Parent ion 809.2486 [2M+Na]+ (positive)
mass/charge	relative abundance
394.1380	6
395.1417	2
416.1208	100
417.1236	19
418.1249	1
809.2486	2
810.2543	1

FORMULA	C19H18F3N3O3
INSTRUMENT	Bruker timsTOF Pro 2
COLLISION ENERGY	20/40/60 eV combined
CCS	261.0
